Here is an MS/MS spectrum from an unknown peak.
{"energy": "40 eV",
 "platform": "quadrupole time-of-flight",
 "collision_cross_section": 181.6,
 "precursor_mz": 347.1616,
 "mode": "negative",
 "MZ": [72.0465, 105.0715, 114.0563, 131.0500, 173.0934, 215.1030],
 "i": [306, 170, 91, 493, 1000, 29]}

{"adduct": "[M-H]-", "fragments": "173.0934 C7H13N2O3-; 131.0500 C9H7O-; 114.0563 C5H8NO2-; 105.0715 C8H9-; 72.0465 C3H6NO-", "formula": "C18H24N2O5", "rdbe": "8", "groups": "carboxylic acid; amide; benzene ring; morpholine", "smiles": "CC(=O)N(CC(=O)O)CC1CN(C(=O)Cc2ccccc2C)CCO1", "name": "2-[N-({4-[2-(2-methylphenyl)acetyl]morpholin-2-yl}methyl)acetamido]acetic acid"}
